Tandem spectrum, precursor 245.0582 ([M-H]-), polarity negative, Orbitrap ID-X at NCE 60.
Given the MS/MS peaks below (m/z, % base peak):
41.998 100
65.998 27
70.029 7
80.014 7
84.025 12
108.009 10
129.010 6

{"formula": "C9H11FN2O5", "groups": "alcohol; pyrimidine; aryl fluoride", "smiles": "Fc1cn(C2OC(C)C(O)C2O)c(=O)[nH]c1=O", "name": "doxifluridine"}
